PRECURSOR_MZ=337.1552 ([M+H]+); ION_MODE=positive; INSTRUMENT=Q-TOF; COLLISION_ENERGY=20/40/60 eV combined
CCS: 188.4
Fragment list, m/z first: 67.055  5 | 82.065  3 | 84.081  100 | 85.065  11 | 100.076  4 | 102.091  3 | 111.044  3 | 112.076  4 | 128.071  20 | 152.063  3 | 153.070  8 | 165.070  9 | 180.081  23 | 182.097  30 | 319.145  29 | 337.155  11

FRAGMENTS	319.145 C20H19N2O2+, 182.097 C13H12N+, 180.081 C13H10N+, 128.071 C6H10NO2+, 84.081 C5H10N+
NEUTRAL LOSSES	H2O (water) to 319.145
FORMULA	C20H20N2O3
GROUPS	amide, alcohol, benzene ring, pyrrolidine
SMILES	O=C(Nc1ccc2c(c1)Cc1ccccc1-2)C(=O)N1CCCC1CO
